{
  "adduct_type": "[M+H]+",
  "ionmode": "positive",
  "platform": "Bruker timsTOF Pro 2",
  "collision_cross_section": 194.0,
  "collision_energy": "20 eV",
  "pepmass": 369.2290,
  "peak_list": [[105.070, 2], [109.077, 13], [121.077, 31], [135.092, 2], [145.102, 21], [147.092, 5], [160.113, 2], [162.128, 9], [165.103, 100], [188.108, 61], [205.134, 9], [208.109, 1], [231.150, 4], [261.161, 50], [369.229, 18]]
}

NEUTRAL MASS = 368.2212
PRECURSOR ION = C21H29N4O2+
FRAGMENTS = 261.161 C15H21N2O2+, 205.134 C12H17N2O+, 188.108 C12H14NO+, 165.103 C9H13N2O+, 162.128 C11H16N+, 145.102 C11H13+, 121.077 C7H9N2+, 109.077 C6H9N2+
FORMULA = C21H28N4O2
RDBE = 10
GROUPS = urea, benzene ring, pyrazole
SMILES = CCC1Cc2ccccc2CN1C(=O)NC1CCOC(c2ccnn2C)C1
